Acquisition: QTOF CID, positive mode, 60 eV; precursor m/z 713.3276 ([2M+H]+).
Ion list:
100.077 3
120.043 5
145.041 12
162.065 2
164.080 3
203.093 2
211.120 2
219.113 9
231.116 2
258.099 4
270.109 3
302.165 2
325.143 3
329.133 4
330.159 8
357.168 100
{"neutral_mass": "356.1597", "formula": "C17H20N6O3", "smiles": "C1C(OC)CN(C(=O)c2ccc3cncn3c2)C1c1n[nH]c(=O)n1CC"}
